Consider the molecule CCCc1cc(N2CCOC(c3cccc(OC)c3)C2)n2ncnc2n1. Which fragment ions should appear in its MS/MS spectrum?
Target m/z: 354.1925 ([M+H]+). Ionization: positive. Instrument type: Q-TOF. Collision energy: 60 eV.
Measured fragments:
95.0355 75, 107.0482 19, 109.0518 56, 133.0641 15, 134.0623 33, 137.0827 97, 148.0754 86, 162.0800 27, 163.0991 16, 174.0779 30, 175.0864 100, 177.1129 26, 190.1091 27, 204.1252 30
